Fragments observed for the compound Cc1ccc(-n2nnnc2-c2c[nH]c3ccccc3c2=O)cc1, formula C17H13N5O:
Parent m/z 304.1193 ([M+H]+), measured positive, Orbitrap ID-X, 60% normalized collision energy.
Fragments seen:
+++, > 30 % | 132.044
++, 5–30 % | 79.054 [C6H7+]	106.064	117.057 [C8H7N+]	261.089
+, ≤ 5 % | 91.054 [C7H7+]	95.049	104.049	116.049 [C8H6N+]	131.060	145.075	171.054	233.094
